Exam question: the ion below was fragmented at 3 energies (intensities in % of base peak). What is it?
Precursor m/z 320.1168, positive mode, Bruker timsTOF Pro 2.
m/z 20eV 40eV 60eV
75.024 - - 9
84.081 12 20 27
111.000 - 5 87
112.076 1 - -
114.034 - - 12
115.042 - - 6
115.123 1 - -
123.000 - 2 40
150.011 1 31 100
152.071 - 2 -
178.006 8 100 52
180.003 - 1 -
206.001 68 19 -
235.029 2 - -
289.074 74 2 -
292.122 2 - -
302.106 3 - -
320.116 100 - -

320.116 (C16H19ClN3O2+) rules the low-energy spectrum, and 150.011 (C8H5ClN+) rules the high-energy one.
{"adduct": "[M+H]+", "fragments": "289.074 C15H14ClN2O2+; 206.001 C10H5ClNO2+; 178.006 C9H5ClNO+; 150.011 C8H5ClN+; 114.034 C8H4N+; 111.000 C6H4Cl+; 84.081 C5H10N+", "formula": "C16H18ClN3O2", "name": "1-[3-(4-chlorophenyl)-1,2-oxazole-4-carbonyl]-N-methylpiperidin-3-amine", "smiles": "CNC1CCCN(C(=O)c2conc2-c2ccc(Cl)cc2)C1"}
